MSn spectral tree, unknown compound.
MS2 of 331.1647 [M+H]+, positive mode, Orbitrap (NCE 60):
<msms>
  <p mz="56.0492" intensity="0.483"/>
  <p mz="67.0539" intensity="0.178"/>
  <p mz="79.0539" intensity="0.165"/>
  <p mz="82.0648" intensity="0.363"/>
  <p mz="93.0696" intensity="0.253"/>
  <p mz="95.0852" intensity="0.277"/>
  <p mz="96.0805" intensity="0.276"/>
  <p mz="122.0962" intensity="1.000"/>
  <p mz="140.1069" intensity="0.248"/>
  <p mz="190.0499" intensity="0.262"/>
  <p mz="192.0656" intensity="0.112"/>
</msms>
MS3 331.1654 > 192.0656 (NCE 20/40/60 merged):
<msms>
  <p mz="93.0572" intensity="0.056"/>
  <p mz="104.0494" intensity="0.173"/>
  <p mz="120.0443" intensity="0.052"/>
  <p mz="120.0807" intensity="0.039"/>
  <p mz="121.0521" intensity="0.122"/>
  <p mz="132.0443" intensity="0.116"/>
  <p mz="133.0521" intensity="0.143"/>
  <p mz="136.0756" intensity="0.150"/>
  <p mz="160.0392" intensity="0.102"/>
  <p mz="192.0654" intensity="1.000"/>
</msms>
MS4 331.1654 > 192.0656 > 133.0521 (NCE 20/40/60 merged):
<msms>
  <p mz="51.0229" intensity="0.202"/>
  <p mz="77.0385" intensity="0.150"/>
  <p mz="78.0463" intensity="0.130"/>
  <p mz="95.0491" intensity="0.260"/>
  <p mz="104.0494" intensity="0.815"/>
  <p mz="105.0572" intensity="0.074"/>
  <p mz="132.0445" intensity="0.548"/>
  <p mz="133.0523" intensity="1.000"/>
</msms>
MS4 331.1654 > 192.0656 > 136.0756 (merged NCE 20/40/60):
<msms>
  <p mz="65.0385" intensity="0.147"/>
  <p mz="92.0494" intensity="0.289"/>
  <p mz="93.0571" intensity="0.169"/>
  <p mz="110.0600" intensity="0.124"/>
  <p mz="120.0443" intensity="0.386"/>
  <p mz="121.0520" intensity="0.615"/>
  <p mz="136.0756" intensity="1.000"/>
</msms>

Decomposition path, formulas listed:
C18H23N2O4+ -(C8H13NO)-> C10H10NO3+ -(C2H3O2)-> C8H7NO+
C18H23N2O4+ -(C8H13NO)-> C10H10NO3+ -(C2O2)-> C8H10NO+
- What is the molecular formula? C18H22N2O4
- Can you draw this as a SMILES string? COC(=O)c1cc2cc(NC(=O)CCC3CCNCC3)ccc2o1
